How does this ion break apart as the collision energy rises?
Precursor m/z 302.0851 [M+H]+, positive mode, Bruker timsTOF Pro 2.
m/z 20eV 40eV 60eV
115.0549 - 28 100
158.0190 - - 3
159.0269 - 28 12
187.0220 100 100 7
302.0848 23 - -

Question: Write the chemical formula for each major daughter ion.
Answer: 187.0220 C11H7OS+, 159.0269 C10H7S+
Question: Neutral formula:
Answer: C16H15NO3S
Question: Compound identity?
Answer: 1-(3-phenylthiophene-2-carbonyl)pyrrolidine-3-carboxylic acid
Question: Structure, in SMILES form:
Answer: c1cccc(-c2ccsc2C(=O)N2CCC(C(=O)O)C2)c1
